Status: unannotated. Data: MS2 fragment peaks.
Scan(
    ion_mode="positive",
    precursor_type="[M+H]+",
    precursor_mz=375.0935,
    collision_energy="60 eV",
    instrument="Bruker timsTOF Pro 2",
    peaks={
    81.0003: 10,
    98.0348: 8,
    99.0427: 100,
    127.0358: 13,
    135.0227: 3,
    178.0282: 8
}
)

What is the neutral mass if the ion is [M+H]+? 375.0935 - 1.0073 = 374.0862 Da.
Accurate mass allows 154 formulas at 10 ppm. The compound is C14H16F2N4O4S (+0.5 ppm, 8 rings plus double bonds).
Major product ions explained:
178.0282 C4H8N3O3S+, loss of C10H9F2NO
127.0358 C7H5F2+, loss of C7H12N4O4S
98.0348 C3H4N3O+, loss of C11H13F2NO3S
81.0003 CH5O2S+, loss of C13H12F2N4O2
Explained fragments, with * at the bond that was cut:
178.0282 *Nc1nc(CS(C)(=O)=O)no1
127.0358 *C(*)c1ccc(F)cc1F
98.0348 *Cc1noc(N*)n1
81.0003 *S(C)(=O)=O
Identity: 1-[2-(2,4-difluorophenyl)propyl]-3-[3-(methanesulfonylmethyl)-1,2,4-oxadiazol-5-yl]urea, C14H16F2N4O4S, structure CC(CNC(=O)Nc1nc(CS(C)(=O)=O)no1)c1ccc(F)cc1F.
Configuration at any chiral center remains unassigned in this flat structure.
